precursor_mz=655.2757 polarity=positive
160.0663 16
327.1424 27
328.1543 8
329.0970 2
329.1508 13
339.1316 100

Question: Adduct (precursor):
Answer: [2M+Na]+
Question: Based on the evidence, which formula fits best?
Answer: C17H20N2O4
Question: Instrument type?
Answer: Bruker timsTOF Pro 2
Question: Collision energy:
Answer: 20/40/60 eV combined
Question: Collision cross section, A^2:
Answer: 240.6
